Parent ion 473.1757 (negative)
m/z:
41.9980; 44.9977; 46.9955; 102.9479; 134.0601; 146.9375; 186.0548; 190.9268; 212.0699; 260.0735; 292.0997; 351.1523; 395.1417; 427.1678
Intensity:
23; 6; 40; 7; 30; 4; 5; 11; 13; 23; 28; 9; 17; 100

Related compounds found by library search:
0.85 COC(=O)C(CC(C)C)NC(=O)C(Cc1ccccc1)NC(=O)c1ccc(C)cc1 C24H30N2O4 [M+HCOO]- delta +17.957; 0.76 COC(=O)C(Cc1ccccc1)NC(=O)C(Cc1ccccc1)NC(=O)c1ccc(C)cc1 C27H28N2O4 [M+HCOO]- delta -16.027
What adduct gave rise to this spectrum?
[M+HCOO]-
Molecular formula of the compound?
C23H28N2O4S
Identify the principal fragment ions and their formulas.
427.1678 C23H27N2O4S-, 46.9955 CH3S-, 41.9980 CNO-
Unsaturation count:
11
Structure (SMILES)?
COC(=O)C(CCSC)NC(=O)C(Cc1ccccc1)NC(=O)c1ccc(C)cc1
Instrument:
Orbitrap ID-X
Which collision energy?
NCE 15/20/60 merged
